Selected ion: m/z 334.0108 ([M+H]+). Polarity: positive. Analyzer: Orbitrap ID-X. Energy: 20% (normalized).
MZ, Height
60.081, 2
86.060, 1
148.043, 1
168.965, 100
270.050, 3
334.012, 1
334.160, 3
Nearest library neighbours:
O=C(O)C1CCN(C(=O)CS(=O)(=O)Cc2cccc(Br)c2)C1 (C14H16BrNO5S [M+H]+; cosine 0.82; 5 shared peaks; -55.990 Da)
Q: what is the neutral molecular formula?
C12H16BrNO3S
Assigned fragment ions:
168.965 C7H6Br+
What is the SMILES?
CCN(C)C(=O)CS(=O)(=O)Cc1ccc(Br)cc1
